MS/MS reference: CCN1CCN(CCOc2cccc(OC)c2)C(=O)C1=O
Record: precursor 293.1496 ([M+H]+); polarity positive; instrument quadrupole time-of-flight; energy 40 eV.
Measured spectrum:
Product m/z | Abundance
70.065 | 13.9
96.081 | 5.9
100.076 | 4.7
113.071 | 5.2
113.108 | 12.9
141.066 | 12.1
141.103 | 27.0
169.098 | 100.0
CCS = 163.5
